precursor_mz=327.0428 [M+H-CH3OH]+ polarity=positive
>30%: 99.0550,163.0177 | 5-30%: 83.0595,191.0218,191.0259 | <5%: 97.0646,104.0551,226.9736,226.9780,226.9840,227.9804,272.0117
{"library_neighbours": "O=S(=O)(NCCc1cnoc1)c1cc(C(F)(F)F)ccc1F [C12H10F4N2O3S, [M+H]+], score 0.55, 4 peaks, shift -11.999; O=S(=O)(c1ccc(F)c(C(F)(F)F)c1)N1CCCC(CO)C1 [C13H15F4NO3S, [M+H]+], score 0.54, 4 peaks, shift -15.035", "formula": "C12H14F4N2O4S", "fragments": "163.0177 C4H7N2O3S+, 99.0550 C4H7N2O+, 83.0595 C4H7N2+", "smiles": "COCCN(CC(N)=O)S(=O)(=O)c1ccc(F)c(C(F)(F)F)c1", "instrument": "Bruker timsTOF Pro 2", "collision_energy": "40 eV", "ccs": "167.9"}
